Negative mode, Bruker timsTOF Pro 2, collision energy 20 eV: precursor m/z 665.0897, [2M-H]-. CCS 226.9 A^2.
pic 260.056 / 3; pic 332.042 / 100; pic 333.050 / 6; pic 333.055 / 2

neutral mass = 333.0482
formula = C13H13F2NO5S
